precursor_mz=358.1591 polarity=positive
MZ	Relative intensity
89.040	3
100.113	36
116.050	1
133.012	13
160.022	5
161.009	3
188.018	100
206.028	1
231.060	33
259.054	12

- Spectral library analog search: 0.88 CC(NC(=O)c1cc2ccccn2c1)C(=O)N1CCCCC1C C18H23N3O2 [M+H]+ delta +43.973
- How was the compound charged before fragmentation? [M+H]+
- Formula: C19H23N3O2S
- What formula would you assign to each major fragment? 259.054 C13H11N2O2S+; 231.060 C12H11N2OS+; 188.018 C10H6NOS+; 160.022 C9H6NS+; 100.113 C6H14N+
- Connectivity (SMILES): C(=O)(C(C)NC(=O)c1ncsc1-c1ccccc1)N1CCCCC1C
- MS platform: Bruker timsTOF Pro 2
- Collision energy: stepped 20/40/60 eV
- Collision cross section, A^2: 190.2
